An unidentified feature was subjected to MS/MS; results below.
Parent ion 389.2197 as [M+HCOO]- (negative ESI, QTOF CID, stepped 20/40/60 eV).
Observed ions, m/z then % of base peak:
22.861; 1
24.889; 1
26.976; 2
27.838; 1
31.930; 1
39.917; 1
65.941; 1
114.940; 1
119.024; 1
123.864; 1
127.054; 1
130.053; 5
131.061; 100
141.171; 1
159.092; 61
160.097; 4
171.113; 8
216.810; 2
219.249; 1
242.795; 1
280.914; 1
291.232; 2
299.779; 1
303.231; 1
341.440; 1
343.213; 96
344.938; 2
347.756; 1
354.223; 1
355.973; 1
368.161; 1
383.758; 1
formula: C19H28N4O2
smiles: C1CN(C(=O)NCCc2nc3ccccc3n2CC)CC(C)(CC)O1
